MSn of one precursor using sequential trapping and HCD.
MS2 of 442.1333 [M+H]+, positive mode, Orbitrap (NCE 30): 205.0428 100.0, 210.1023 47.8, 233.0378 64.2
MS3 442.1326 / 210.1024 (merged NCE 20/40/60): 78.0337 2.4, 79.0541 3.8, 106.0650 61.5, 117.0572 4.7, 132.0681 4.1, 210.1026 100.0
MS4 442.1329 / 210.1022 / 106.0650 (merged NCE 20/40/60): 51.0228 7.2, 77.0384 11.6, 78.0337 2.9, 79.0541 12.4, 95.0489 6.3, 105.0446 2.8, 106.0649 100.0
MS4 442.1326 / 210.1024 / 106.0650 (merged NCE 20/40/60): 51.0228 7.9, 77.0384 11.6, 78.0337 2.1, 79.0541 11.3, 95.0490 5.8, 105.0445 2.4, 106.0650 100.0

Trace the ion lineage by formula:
C24H20N5O2S+, minus C11H8N2O2S gives C13H12N3+
Question: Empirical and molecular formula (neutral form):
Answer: C24H19N5O2S
Question: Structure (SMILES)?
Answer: CC(C(=O)Nc1ccccc1-c1cn2ccccc2n1)n1nc(-c2cccs2)ccc1=O
